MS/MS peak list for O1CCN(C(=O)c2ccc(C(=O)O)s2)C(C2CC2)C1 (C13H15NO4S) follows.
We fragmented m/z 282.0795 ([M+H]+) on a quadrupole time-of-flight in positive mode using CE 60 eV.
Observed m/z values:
(110.990 100%) C5H3OS+
(154.980 64%) C6H3O3S+
(82.995 40%) C4H3S+
(110.006 4%) C5H4NS+
